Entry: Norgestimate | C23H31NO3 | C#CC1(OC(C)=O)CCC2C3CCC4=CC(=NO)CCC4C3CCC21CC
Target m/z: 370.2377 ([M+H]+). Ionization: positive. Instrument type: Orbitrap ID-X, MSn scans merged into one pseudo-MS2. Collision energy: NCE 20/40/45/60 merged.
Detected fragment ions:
53.0385 11 C4H5+
65.0384 12 C5H5+
79.0540 17 C6H7+
91.0540 29 C7H7+
95.0490 17 C6H7O+
98.0597 18 C5H8NO+
105.0696 16 C8H9+
115.0541 13 C9H7+
124.0754 37 C7H10NO+
128.0619 17 C10H8+
131.0853 16 C10H11+
370.2372 100 C23H32NO3+
